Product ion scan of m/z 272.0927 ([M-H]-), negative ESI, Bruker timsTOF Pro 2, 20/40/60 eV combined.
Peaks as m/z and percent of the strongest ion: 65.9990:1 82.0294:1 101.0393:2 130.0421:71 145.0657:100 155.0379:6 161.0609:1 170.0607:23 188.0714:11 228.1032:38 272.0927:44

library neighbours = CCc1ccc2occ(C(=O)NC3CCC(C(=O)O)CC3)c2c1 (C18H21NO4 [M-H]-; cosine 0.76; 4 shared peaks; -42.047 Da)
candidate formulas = C15H15NO4 (-0.5 ppm), C10H15F4NO3 (+4.3 ppm), C13H20FNS2 (-7.8 ppm), C8H20NO7P (+8.2 ppm), C13H12FN5O (-9.6 ppm); 26 CHNOPSFCl formulas within 10 ppm
formula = C15H15NO4
fragments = 228.1032 C14H14NO2-, 188.0714 C11H10NO2-, 170.0607 C11H8NO-, 145.0657 C10H9O-, 130.0421 C9H6O-
smiles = CCc1ccc2occ(C(=O)NC3COC(=O)C3)c2c1
